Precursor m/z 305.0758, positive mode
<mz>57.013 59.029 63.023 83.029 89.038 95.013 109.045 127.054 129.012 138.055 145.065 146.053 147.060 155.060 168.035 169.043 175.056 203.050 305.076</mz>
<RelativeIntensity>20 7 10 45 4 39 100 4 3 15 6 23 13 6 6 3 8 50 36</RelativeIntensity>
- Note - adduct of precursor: [M+H]+
- Exact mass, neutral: 304.0682
- Give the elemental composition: C15H13FN2O2S
- Assign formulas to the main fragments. 168.035 C7H8N2OS+, 138.055 C7H8NO2+, 109.045 C7H6F+, 95.013 C5H3O2+, 89.038 C7H5+
- Which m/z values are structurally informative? 109.045 = fluorobenzyl
- Enter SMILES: O=C(c1ccco1)N1CCN=C1SCc1cccc(F)c1
- Instrument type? Orbitrap ID-X, MSn scans merged into one pseudo-MS2
- Which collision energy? stepped or merged NCE 20/30/40/60
